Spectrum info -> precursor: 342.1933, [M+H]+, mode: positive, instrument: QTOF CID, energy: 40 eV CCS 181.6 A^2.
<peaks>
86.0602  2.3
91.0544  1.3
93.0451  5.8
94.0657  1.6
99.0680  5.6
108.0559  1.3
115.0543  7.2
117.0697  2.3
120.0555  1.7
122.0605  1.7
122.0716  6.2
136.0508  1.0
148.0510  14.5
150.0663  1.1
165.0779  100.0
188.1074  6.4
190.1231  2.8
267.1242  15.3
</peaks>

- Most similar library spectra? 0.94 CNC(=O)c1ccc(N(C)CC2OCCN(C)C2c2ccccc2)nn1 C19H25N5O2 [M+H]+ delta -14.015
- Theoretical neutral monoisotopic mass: 341.1852
- Formulas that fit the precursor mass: C9H25FN9O2P (+2.2 ppm), C18H23N5O2 (+2.5 ppm), C15H29F2NO3S (+7.0 ppm); 32 CHNOPSFCl formulas within 10 ppm
- Molecular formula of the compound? C18H23N5O2
- What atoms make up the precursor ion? C18H24N5O2+
- Peak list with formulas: 267.1242 C15H15N4O+; 188.1074 C12H14NO+; 165.0779 C7H9N4O+; 148.0510 C7H6N3O+; 122.0716 C6H8N3+; 115.0543 C9H7+; 93.0451 C5H5N2+
- Inferred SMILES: CN(CC1OCCN(C)C1c1ccccc1)c1ccc(C(N)=O)nn1
